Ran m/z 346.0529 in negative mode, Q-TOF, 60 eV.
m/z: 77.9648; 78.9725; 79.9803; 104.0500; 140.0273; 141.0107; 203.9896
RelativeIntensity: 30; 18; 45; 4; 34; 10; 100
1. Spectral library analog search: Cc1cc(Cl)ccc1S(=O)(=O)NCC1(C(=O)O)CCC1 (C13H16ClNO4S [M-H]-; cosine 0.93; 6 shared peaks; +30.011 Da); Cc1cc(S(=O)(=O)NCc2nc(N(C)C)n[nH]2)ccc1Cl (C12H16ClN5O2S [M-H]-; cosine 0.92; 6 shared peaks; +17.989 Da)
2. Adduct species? [M-H]-
3. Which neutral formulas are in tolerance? C9H13ClF3N5O4 (-1.8 ppm), C14H18ClNO5S (+2.2 ppm), C7H16Cl2FN9S (-2.5 ppm), C7H13Cl2F2N9O (+3.9 ppm), C8H16F2N5O4PS (-7.8 ppm); 103 CHNOPSFCl formulas within 10 ppm
4. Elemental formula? C14H18ClNO5S
5. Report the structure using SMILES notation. S(=O)(=O)(NCC1(C(=O)O)CCOCC1)c1cc(Cl)ccc1C
